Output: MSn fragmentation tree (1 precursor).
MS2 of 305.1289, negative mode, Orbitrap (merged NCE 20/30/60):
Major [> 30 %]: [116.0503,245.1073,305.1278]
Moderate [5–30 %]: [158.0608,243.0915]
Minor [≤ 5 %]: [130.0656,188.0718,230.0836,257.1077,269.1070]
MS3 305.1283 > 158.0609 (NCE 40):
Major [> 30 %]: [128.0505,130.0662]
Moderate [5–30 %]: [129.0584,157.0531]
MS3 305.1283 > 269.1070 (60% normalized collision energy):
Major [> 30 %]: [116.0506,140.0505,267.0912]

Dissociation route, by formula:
C19H17N2O2- -(C9H9NO)-> C10H8NO-
C19H17N2O2- -(H4O2)-> C19H13N2-
1. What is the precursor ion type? [M-H]-
2. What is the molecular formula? C19H18N2O2
3. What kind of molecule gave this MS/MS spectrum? Indoles
4. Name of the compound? Fusarindole B
5. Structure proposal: OCC(O)C(c1c[nH]c2ccccc12)c1c[nH]c2ccccc12
